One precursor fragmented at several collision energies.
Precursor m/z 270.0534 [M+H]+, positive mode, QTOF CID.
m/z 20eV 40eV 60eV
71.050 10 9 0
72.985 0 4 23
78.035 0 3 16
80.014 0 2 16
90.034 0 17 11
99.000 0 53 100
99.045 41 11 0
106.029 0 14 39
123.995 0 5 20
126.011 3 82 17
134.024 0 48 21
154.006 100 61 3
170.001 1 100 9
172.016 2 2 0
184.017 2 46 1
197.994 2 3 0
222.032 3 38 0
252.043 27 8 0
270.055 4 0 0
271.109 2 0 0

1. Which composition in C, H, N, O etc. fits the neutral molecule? C12H12ClNO4
2. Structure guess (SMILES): O1CCC(C(=O)Nc2ccc(Cl)c(C(=O)O)c2)C1
3. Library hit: 2-chloro-5-(oxolane-3-amido)benzoic acid
